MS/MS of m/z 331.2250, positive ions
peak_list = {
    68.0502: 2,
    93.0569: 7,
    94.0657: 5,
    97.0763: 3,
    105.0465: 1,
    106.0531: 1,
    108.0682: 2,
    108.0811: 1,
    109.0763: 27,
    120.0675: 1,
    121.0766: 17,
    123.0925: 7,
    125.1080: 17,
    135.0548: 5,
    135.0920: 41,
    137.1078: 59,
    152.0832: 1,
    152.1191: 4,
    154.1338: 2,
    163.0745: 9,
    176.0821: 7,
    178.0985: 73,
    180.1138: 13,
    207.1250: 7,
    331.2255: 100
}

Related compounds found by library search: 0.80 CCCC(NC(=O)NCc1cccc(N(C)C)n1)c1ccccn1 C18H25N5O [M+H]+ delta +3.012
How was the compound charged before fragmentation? [M+H]+
Which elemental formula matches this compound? C17H26N6O
Major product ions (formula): 180.1138 C9H14N3O+; 178.0985 C9H12N3O+; 176.0821 C9H10N3O+; 137.1078 C8H13N2+; 135.0920 C8H11N2+; 125.1080 C7H13N2+; 121.0766 C7H9N2+; 109.0763 C6H9N2+
What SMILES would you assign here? CCn1nc(C)c(CNC(=O)NCc2ccc(N(C)C)nc2)c1C
Instrument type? Bruker timsTOF Pro 2
Collision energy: 20/40/60 eV combined
Collision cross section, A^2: 173.2
